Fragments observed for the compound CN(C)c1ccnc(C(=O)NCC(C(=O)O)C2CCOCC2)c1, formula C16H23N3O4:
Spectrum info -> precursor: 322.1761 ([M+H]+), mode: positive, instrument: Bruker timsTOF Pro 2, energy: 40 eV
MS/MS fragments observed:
mz:67.054 ab:30 C5H7+
mz:81.070 ab:23 C6H9+
mz:93.070 ab:35 C7H9+
mz:95.050 ab:263 C6H7O+
mz:97.066 ab:28 C6H9O+
mz:121.077 ab:1000 C7H9N2+
mz:148.087 ab:32 C8H10N3+
mz:149.071 ab:231 C8H9N2O+
mz:167.083 ab:26 C8H11N2O2+
mz:178.098 ab:639 C9H12N3O+
CCS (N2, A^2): 178.7
